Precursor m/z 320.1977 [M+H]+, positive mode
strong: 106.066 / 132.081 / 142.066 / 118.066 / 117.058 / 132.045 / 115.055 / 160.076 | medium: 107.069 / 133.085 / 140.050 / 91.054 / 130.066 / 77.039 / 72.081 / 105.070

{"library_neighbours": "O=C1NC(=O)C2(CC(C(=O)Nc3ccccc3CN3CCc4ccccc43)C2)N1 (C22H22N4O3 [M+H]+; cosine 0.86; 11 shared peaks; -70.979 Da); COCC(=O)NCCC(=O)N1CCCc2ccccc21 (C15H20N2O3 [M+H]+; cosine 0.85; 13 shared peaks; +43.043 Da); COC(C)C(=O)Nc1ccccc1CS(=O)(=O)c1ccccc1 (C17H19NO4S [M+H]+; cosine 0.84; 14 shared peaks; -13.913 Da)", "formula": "C17H25N3O3", "precursor_ion": "C17H26N3O3+", "smiles": "CCOC(=O)NCCC(=O)Nc1ccccc1CN1CCCC1", "instrument": "Bruker timsTOF Pro 2", "collision_energy": "60 eV", "ccs": "173.3"}
